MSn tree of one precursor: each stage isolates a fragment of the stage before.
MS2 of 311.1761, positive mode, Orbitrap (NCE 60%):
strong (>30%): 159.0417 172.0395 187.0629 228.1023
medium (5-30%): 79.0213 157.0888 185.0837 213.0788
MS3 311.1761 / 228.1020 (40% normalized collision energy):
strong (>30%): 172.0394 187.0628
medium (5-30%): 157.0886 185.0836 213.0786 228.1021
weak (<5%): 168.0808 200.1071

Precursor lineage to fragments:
C19H23N2O2+, minus C5H9N gives C14H14NO2+
ADDUCT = [M+H-H2O]+
FORMULA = C19H24N2O3
SMILES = COc1ccc2c(c1)c(C(=O)NCC(O)C1CC1)c(C)n2C1CC1
